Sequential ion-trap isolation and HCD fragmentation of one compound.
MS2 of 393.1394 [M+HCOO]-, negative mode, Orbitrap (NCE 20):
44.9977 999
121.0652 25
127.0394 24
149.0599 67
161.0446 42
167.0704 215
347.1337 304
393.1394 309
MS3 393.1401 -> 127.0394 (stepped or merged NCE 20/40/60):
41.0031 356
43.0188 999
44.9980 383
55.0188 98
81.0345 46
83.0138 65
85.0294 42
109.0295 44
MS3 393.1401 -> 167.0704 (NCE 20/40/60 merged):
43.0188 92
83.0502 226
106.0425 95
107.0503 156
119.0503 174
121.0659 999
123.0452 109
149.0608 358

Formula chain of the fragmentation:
C16H25O11- -(C10H18O8)-> C6H7O3-
C16H25O11- -(C7H14O8)-> C9H11O3-
Q: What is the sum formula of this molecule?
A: C15H24O9
Q: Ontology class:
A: Prenol lipids
Q: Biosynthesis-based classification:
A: Terpenoids / Monoterpenoids / Iridoids monoterpenoids
Q: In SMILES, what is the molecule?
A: CC1(O)CC(O)C2C=COC(OC3OC(CO)C(O)C(O)C3O)C21
Q: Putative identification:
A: Ajugol
